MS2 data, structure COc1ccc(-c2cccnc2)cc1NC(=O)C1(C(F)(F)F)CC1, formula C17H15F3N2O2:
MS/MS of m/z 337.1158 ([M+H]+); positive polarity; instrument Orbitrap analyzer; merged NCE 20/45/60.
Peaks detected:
337.116	100
213.066	65
186.079	16
317.110	9
322.093	7
186.036	6
185.071	5
158.060	5
253.097	4
236.094	4
272.076	4
199.086	3
215.063	3
305.090	3
227.082	3
196.076	3
